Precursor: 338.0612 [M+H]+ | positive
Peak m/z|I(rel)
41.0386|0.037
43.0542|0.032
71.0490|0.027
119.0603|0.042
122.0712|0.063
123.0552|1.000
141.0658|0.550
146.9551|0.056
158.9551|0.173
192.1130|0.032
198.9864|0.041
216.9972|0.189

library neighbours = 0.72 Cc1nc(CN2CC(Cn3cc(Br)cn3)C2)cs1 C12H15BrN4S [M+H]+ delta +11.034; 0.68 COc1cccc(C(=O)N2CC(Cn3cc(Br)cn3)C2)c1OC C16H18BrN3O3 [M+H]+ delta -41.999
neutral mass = 337.0538
formula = C13H16BrN5O
smiles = c1nn(CC2CN(C(=O)c3cc(C)n(C)n3)C2)cc1Br
instrument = Orbitrap ID-X
collision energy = NCE 60%
